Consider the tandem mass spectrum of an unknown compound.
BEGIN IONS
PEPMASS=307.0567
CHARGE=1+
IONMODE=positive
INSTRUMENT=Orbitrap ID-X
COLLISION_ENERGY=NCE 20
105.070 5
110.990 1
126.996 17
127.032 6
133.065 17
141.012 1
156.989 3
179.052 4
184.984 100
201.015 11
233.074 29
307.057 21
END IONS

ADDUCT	[M+H]+
NEUTRAL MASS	306.0497
PRECURSOR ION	C14H15N2O2S2+
FORMULA	C14H14N2O2S2
RDBE	9
GROUPS	lactam, thioether, benzene ring, thiazole
SMILES	CCOc1ccccc1C1SCC(=O)N1c1nccs1
